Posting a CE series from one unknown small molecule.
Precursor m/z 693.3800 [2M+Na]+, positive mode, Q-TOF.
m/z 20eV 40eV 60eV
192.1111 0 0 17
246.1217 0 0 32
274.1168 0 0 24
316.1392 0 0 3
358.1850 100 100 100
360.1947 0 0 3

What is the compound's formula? C16H25N5O3
Report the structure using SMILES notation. CC(C)c1noc(CCC(=O)N2CCCC(N3CCNC3=O)C2)n1
